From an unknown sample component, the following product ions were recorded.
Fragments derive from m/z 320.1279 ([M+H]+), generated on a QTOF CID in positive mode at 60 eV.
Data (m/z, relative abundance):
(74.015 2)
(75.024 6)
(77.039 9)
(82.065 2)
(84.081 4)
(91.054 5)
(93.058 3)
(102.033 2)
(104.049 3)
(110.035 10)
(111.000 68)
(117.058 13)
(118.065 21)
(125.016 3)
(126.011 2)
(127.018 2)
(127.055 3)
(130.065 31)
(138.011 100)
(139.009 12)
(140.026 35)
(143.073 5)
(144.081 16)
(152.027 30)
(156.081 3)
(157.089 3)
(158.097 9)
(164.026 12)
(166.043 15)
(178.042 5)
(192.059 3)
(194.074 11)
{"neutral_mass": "319.1200", "formula": "C15H18ClN5O", "groups": "amide; aniline nitrogen; benzene ring; piperidine; aryl chloride", "smiles": "Cc1n[nH]nc1C(=O)NC1CCCN(c2ccccc2Cl)C1"}
